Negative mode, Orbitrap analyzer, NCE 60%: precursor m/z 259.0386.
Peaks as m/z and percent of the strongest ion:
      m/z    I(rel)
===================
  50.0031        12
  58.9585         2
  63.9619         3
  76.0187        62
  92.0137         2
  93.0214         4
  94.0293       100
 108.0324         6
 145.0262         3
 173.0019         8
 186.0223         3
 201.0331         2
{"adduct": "[M-H]-", "neutral_mass": "260.0467", "precursor_ion": "C9H11N2O5S-", "fragments": "173.0019 C5H5N2O3S-, 94.0293 C5H4NO-, 93.0214 C5H3NO-, 76.0187 C5H2N-, 63.9619 O2S-", "formula": "C9H12N2O5S", "rdbe": "5", "groups": "carboxylic acid; sulfonamide; pyridine", "smiles": "CCOc1ccc(S(=O)(=O)NCC(=O)O)cn1"}
